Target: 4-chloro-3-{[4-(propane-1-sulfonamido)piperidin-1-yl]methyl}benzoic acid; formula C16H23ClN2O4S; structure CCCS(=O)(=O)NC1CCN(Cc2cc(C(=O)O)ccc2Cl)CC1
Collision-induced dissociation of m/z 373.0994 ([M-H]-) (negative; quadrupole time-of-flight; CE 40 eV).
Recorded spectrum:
peak_mz, RelativeIntensity
329.1139, 78
266.0922, 3
203.0128, 2
175.1110, 3
171.0373, 3
148.0409, 100
CCS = 205.8
